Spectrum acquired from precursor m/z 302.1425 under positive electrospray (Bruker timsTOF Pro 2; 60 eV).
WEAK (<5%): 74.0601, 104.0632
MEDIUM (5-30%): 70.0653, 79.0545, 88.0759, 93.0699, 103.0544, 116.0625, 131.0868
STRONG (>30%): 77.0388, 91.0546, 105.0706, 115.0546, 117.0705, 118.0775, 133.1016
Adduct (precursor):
[M+H]+
Peak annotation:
133.1016 C10H13+; 131.0868 C10H11+; 118.0775 C9H10+; 117.0705 C9H9+; 116.0625 C9H8+; 115.0546 C9H7+; 77.0388 C6H5+; 70.0653 C4H8N+
Assign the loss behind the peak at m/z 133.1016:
C4H11NO4S
Class-specific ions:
77.0388 = phenyl
Candidate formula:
C14H23NO4S
Proposed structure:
Cc1cc(C)c(C)c(S(=O)(=O)N(CCO)CCO)c1C
